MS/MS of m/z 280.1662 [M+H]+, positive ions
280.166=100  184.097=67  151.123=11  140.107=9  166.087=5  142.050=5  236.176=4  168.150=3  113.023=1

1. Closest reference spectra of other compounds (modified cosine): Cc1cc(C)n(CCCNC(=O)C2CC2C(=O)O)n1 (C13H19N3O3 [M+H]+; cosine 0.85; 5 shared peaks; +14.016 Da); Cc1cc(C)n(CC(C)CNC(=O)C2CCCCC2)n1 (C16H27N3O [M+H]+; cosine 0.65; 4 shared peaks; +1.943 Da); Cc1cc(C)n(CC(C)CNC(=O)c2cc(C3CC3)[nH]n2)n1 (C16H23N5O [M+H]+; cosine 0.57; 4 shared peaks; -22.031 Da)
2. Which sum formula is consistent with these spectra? C14H21N3O3
3. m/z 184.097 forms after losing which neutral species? C5H8N2
4. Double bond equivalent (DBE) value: 6
5. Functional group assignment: carboxylic acid; amide; pyrazole
6. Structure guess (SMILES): Cc1cc(C)n(CC(C)CNC(=O)C2(C(=O)O)CC2)n1
7. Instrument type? Bruker timsTOF Pro 2
8. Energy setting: 20 eV
9. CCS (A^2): 164.1
